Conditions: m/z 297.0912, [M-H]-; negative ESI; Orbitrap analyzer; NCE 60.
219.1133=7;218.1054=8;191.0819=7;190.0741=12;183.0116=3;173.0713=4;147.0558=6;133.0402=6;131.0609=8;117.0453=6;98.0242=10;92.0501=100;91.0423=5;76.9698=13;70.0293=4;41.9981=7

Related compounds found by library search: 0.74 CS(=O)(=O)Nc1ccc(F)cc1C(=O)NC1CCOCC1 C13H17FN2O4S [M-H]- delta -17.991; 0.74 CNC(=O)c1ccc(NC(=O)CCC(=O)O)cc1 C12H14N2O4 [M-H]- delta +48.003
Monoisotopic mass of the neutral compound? 298.0987
Candidate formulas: C12H20ClFO5 (+0.5 ppm), C13H18N2O4S (-0.8 ppm), C13H15F5O2 (-2.5 ppm), C10H16F2N2O6 (+2.8 ppm), C10H19FN2O5S (-4.7 ppm); 19 CHNOPSFCl formulas within 5 ppm
Assigned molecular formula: C13H18N2O4S
Proposed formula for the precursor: C13H17N2O4S-
Fragment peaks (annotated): 190.0741 C10H10N2O2-; 92.0501 C6H6N-; 76.9698 CHO2S-
Signature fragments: 41.9981 = cyanate
Give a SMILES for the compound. O=C(NCC1(O)CCC1)c1ccc(NS(C)(=O)=O)cc1
